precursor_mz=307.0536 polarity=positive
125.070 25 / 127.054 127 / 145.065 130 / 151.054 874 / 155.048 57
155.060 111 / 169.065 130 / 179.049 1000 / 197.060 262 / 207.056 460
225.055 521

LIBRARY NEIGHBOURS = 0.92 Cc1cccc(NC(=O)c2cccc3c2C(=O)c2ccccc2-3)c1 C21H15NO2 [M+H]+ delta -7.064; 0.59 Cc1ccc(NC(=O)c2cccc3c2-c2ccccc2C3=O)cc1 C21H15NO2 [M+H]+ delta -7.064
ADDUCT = [M+H]+
FORMULA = C17H10N2O2S
PRECURSOR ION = C17H11N2O2S+
FRAGMENTS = 179.049 C13H7O+, 151.054 C12H7+
SMILES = O=C(Nc1nccs1)c1cccc2c1C(=O)c1ccccc1-2
INSTRUMENT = Orbitrap ID-X
COLLISION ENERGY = NCE 60%
